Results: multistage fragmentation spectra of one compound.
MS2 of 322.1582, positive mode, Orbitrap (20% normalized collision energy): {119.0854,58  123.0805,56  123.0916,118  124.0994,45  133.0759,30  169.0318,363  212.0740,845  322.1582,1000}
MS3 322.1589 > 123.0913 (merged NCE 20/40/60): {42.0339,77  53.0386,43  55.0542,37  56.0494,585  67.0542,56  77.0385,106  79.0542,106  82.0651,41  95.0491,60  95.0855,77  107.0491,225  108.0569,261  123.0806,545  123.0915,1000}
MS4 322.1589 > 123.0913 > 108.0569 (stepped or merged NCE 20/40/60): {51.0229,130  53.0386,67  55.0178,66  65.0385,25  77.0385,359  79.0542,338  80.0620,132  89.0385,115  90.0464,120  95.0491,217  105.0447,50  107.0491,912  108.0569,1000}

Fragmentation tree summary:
C16H24N3O2S+ -(C9H13NO2S)-> C7H11N2+
Adduct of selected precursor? [M+H]+
Chemical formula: C16H23N3O2S
Top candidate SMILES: Cc1ccc(C)c(S(=O)(=O)N(C)Cc2c(C)nn(C)c2C)c1
